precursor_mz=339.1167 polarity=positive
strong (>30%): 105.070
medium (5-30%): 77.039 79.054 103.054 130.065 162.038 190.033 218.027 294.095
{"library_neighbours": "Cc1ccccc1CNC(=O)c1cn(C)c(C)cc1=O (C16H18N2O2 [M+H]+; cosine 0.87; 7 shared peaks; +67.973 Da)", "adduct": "[M+H]+", "formula": "C19H18N2O2S", "groups": "amide; benzene ring; thiazole", "smiles": "O=c1sc(-c2ccccc2)cn1CC(=O)NCc1ccccc1C", "instrument": "Bruker timsTOF Pro 2", "collision_energy": "stepped 20/40/60 eV", "ccs": "186.2"}
